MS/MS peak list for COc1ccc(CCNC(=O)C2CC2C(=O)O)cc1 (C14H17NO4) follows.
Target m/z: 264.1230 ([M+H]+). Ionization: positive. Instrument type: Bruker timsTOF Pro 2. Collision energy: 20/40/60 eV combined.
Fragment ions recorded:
77.0390 : 18, 79.0547 : 16, 91.0546 : 9, 103.0544 : 16, 105.0703 : 27, 120.0576 : 9, 135.0810 : 100, 246.1126 : 16
Collision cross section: 157.8
